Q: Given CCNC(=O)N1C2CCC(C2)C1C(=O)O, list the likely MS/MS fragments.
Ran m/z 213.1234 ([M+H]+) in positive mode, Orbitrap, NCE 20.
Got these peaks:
> 30 %: 96.081,142.086,167.118,213.124
5–30 %: 140.071
≤ 5 %: 195.113
